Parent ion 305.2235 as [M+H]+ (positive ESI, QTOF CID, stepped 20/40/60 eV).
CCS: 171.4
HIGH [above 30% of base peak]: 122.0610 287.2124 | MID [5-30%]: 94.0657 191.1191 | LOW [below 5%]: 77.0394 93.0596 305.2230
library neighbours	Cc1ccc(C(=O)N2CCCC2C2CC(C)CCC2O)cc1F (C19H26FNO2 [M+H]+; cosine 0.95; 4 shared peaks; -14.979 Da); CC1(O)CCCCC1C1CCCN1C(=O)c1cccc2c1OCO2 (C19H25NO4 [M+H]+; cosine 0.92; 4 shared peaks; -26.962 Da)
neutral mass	304.2151
formula	C18H28N2O2
fragments	287.2124 C18H27N2O+; 191.1191 C11H15N2O+; 122.0610 C7H8NO+
name	2-[1-(1,3-dimethyl-1H-pyrrole-2-carbonyl)pyrrolidin-2-yl]-1-methylcyclohexan-1-ol
smiles	Cc1ccn(C)c1C(=O)N1CCCC1C1CCCCC1(C)O
